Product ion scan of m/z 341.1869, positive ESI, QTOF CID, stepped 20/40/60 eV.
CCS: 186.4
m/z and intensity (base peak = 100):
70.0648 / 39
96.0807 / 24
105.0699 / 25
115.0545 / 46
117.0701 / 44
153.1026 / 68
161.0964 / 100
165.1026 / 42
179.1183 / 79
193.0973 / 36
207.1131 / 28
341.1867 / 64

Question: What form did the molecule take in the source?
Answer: [M+H]+
Question: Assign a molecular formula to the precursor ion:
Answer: C20H25N2O3+
Question: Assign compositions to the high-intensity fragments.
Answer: 179.1183 C10H15N2O+; 161.0964 C11H13O+; 153.1026 C8H13N2O+
Question: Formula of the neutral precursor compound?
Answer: C20H24N2O3
Question: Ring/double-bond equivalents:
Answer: 10
Question: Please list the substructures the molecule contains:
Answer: amide, benzene ring, pyrrolidine
Question: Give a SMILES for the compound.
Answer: Cc1cc(C2CCCN2C(=O)C(C)Oc2ccc3c(c2)CCC3)no1
